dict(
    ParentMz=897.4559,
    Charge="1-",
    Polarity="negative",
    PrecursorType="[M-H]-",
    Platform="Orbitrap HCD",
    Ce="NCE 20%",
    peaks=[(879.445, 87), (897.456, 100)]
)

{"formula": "C41H62N12O11", "smiles": "CCC(C)C(NC(=O)C(Cc1ccc(O)cc1)NC(=O)C(NC(=O)C(CCCN=C(N)N)NC(=O)C(N)CC(=O)O)C(C)C)C(=O)NC(Cc1cnc[nH]1)C(=O)N1CCCC1C(=O)O", "name": "Angiotensin (1-7)"}
